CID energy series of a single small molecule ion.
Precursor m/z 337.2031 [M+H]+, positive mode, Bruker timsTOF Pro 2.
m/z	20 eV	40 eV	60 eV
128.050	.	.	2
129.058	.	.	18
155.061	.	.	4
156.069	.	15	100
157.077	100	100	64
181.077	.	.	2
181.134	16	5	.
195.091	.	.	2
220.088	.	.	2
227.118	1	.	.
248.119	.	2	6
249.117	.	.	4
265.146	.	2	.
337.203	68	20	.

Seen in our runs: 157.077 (C10H9N2+) tops the low-energy scan, 156.069 (C10H8N2+) tops the high-energy scan.
fragments: 181.134 C10H17N2O+, 157.077 C10H9N2+, 156.069 C10H8N2+, 129.058 C9H7N+
formula: C20H24N4O
smiles: Cc1nn(C)c(C)c1C1OCCC1CNc1ccnc2ccccc12
